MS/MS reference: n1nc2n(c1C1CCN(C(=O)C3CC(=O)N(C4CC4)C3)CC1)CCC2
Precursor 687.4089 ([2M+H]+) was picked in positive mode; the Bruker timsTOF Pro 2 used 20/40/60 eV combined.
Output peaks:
+++ (over 30%): 344.2089, 275.1512
++ (5 to 30%): 287.1502, 247.1580
CCS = 251.0
